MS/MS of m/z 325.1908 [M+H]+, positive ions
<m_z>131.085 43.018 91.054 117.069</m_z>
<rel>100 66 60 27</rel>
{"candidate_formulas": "C10H22F2N8O2 (+0.4 ppm), C20H24N2O2 (-0.8 ppm), C17H28ClF3 (+1.1 ppm), C13H24N8S (-2.9 ppm), C14H30Cl2N4 (-3.8 ppm); 13 CHNOPSFCl formulas within 5 ppm", "formula": "C20H24N2O2", "diagnostic_ions": "91.054 = benzyl/tropylium", "smiles": "CC(O)c1ccc(CNC(=O)N2CCC(c3ccccc3)C2)cc1", "instrument": "Orbitrap ID-X", "collision_energy": "60% (normalized)"}
